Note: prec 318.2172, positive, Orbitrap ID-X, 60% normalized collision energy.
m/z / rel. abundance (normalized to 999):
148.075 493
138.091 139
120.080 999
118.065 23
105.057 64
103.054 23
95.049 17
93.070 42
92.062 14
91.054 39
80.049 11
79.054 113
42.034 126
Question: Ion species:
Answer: [M+H]+
Question: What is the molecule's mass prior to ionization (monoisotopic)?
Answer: 317.2103
Question: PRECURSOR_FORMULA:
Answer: C18H28N3O2+
Question: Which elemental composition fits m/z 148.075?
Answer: C9H10NO+
Question: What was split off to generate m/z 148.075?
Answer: C9H18N2O
Question: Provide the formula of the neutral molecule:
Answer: C18H27N3O2
Question: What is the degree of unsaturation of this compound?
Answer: 7
Question: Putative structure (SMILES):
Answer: C1CN(C2CCOC2)CCCN1C(=O)c1cccc(N(C)C)c1
